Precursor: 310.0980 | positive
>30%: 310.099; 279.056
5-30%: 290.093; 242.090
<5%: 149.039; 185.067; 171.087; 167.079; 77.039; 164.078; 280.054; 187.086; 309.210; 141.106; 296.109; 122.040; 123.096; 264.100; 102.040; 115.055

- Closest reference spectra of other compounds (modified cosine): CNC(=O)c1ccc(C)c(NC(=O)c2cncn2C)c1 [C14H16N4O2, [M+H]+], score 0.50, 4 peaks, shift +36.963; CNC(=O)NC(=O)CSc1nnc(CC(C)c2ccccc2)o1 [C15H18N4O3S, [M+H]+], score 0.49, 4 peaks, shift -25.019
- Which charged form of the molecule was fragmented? [M+Na]+
- Composition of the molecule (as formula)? C12H15F2N3O3
- Annotated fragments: 290.093 C12H14FN3NaO3+; 279.056 C11H10F2N2NaO3+; 242.090 C11H13N3NaO2+; 149.039 C9H6FO+
- Neutral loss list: FH (hydrogen fluoride) to 290.093, CH5N (methylamine) to 279.056
- Functional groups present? amide; imide; aniline nitrogen; urea; benzene ring
- Structure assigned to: 1-(2-{[3-(difluoromethoxy)-2-methylphenyl]amino}acetyl)-3-methylurea
- Canonical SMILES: CNC(=O)NC(=O)CNc1cccc(OC(F)F)c1C
- MS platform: Bruker timsTOF Pro 2
- Collision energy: stepped 20/40/60 eV
- CCS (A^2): 173.7
